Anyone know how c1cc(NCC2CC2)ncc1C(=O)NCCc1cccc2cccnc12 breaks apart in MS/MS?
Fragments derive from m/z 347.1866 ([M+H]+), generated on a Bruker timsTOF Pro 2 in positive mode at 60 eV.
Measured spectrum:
66.0343:6 78.0338:11 93.0450:18 105.0445:7 106.0530:43 117.0579:4 118.0526:4 118.0645:6 119.0614:3 121.0403:100 132.0685:6 133.0402:25 146.0608:7 147.0558:15 156.0809:14 175.0873:26
CCS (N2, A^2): 192.1
